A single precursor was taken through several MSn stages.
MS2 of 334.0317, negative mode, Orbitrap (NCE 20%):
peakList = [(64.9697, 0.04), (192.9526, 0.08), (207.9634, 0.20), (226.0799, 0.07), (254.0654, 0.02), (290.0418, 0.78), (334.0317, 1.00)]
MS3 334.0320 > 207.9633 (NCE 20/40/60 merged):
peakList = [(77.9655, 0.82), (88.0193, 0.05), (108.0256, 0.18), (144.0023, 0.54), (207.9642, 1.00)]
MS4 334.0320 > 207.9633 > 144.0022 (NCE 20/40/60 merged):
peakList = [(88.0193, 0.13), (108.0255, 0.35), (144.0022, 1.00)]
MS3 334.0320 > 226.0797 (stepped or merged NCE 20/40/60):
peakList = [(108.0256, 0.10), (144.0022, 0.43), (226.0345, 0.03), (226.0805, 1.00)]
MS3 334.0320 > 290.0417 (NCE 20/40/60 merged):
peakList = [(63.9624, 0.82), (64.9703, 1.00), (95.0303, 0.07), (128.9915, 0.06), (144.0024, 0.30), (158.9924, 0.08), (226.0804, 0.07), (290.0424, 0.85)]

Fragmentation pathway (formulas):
C13H14ClFNO4S- -(CO2)-> C12H14ClFNO2S-
1. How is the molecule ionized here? [M-H]-
2. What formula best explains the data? C13H15ClFNO4S
3. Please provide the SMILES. O=C(O)CCC1CCCN1S(=O)(=O)c1cc(F)ccc1Cl
